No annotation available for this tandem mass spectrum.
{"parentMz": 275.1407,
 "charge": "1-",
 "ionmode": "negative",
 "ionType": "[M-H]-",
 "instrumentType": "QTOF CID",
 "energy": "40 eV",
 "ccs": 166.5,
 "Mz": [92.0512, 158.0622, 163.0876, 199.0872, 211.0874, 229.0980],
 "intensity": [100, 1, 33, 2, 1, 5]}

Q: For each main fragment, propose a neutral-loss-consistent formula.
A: 229.0980 C13H13N2O2-; 163.0876 C9H11N2O-; 92.0512 C6H6N-
Q: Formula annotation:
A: C15H20N2O3
Q: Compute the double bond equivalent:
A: 7
Q: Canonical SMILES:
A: CCNC(=O)c1ccccc1NC(=O)C1CCOCC1
